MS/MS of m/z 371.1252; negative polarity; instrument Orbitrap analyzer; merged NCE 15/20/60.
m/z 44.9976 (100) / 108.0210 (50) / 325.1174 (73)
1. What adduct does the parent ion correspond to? [M+HCOO]-
2. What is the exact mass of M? 326.1267
3. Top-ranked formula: C18H18N2O4
4. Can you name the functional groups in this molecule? amide; methoxy; benzene ring
5. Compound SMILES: COc1ccccc1OCC(=O)N1c2ccccc2CC1C(N)=O
